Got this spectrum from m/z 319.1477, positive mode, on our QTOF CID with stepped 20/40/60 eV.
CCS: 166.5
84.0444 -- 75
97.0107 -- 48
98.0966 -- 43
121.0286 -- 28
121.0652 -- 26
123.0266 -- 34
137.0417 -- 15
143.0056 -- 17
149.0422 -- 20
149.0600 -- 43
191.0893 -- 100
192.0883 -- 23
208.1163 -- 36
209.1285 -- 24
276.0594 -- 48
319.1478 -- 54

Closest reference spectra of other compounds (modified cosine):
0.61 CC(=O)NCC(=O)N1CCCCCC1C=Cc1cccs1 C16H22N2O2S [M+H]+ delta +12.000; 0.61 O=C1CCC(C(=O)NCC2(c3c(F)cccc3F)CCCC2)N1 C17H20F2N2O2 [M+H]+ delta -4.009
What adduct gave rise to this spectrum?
[M+H]+
Mass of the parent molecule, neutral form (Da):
318.1402
MolecularFormula:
C17H22N2O2S
Product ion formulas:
191.0893 C12H15S+, 98.0966 C6H12N+, 84.0444 C4H6NO+
Note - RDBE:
8
Give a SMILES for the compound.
c1csc(C=CC2CCCCCN2C(=O)C2CCC(=O)N2)c1
